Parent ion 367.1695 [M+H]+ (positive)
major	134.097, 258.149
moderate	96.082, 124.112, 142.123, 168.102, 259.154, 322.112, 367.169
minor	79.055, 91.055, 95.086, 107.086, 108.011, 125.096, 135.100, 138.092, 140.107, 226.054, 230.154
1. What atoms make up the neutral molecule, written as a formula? C18H26N2O4S
2. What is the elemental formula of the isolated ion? C18H27N2O4S+
3. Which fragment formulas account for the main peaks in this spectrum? 258.149 C16H20NO2+, 142.123 C8H16NO+, 134.097 C9H12N+, 124.112 C8H14N+, 96.082 C6H10N+
4. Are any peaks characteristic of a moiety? 91.055 = benzyl/tropylium
5. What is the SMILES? CN(C)S(=O)(=O)c1ccc(CC(=O)N2CCC3(CCCOC3)C2)cc1
6. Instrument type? Bruker timsTOF Pro 2
7. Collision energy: 40 eV
8. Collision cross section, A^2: 196.7
